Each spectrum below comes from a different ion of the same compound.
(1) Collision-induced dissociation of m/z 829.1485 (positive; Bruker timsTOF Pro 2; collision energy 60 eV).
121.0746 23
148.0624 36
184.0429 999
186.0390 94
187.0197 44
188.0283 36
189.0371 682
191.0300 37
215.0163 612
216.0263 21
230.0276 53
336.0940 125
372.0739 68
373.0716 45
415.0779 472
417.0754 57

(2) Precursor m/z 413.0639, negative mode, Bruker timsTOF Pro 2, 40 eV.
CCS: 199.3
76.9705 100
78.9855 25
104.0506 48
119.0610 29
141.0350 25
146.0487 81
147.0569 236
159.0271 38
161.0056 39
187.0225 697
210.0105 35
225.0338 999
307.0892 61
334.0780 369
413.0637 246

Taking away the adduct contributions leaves 414.0706 from 829.1485 as [2M+H]+, 414.0712 from 413.0639 as [M-H]-.
Chemical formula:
C20H18N2O4S2
Which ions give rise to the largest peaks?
from the [2M+H]+ precursor, 415.0779 C20H19N2O4S2+, 230.0276 C12H8NO2S+, 215.0163 C12H7O2S+, 189.0371 C11H9OS+, 184.0429 C8H10NO2S+
Structural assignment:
CS(=O)(=O)Nc1cccc(CNC(=O)c2cc3c(s2)-c2ccccc2OC3)c1
